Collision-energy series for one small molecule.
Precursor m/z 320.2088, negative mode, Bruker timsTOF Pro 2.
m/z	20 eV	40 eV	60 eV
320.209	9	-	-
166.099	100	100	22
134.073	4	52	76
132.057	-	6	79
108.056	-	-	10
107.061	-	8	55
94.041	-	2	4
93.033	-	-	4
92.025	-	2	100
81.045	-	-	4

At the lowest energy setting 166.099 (C8H12N3O-) is the base peak; at the highest, 92.025 (C4H2N3-) is.
Q: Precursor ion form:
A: [M-H]-
Q: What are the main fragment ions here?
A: 166.099 C8H12N3O-; 134.073 C7H8N3-; 132.057 C7H6N3-; 108.056 C5H6N3-; 107.061 C6H7N2-; 92.025 C4H2N3-
Q: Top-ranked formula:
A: C16H27N5O2
Q: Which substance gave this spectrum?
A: 3-[(4R)-2-(1H-imidazol-2-yl)-4-methoxypyrrolidin-1-yl]-1-(4-methylpiperazin-1-yl)propan-1-one
Q: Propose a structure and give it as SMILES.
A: COC1CC(c2ncc[nH]2)N(CCC(=O)N2CCN(C)CC2)C1
